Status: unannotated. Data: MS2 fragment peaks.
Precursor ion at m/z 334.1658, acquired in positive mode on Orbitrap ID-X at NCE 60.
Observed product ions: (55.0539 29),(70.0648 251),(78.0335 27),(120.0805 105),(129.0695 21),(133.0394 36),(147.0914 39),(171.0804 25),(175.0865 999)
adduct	[M+H]+
formula	C19H19N5O
smiles	O=C(Nc1cccc(-c2ccn[nH]2)c1)c1ccc(N2CCCC2)nc1
